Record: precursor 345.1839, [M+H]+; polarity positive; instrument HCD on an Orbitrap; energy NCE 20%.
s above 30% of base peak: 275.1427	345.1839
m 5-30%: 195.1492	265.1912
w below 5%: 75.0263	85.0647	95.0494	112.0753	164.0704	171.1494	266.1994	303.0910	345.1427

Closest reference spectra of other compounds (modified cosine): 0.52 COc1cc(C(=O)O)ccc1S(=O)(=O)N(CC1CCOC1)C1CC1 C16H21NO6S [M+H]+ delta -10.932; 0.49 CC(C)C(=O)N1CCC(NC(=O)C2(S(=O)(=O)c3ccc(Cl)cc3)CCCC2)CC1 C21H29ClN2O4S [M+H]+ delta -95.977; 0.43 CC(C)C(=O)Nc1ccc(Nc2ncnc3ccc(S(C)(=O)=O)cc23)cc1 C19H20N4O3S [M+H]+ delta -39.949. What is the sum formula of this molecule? C16H28N2O4S. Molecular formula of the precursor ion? C16H29N2O4S+. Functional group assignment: amide, sulfone. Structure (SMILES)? CC(C)C(=O)N1CCCN(C(=O)C2(S(C)(=O)=O)CCCC2)CC1.
